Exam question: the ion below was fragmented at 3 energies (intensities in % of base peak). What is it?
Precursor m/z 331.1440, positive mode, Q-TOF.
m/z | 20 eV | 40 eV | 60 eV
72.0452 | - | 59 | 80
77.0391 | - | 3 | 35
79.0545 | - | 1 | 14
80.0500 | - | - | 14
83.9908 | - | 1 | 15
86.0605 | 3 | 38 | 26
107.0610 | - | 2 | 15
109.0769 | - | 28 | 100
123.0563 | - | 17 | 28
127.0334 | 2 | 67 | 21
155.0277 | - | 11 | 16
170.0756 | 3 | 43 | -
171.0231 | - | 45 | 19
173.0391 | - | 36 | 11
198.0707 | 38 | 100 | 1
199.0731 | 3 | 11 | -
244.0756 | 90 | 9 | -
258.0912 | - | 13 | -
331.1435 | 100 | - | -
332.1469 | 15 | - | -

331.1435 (C13H23N4O4S+) rules the low-energy spectrum, and 109.0769 (C6H9N2+) rules the high-energy one.
1. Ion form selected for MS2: [M+H]+
2. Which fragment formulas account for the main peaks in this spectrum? 258.0912 C10H16N3O3S+; 244.0756 C9H14N3O3S+; 198.0707 C8H12N3OS+; 173.0391 C6H9N2O2S+; 171.0231 C6H7N2O2S+; 170.0756 C7H12N3S+; 155.0277 C6H7N2OS+; 127.0334 C5H7N2S+
3. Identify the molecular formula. C13H22N4O4S
4. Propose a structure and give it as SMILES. Cc1nn(CC(=O)N(C)C)c(C)c1S(=O)(=O)N1CCOCC1
